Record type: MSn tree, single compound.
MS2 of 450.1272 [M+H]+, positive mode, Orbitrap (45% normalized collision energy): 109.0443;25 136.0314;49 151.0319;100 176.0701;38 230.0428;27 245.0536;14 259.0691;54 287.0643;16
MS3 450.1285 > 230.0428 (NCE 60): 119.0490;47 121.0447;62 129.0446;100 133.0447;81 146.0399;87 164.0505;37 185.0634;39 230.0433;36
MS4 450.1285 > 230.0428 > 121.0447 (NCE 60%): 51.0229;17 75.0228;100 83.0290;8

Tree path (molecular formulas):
C24H21FN3O3S+ -(C11H12N2O3)-> C13H9FNS+ -(C5H3NS)-> C8H6F+
Elemental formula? C24H20FN3O3S
Q: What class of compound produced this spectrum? Isoquinolines and derivatives / Isoquinolones and derivatives
Predicted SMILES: c1(C2CC(c3cccs3)=NN2C(=O)COc2cccc3c2CCNC3=O)ccc(F)cc1
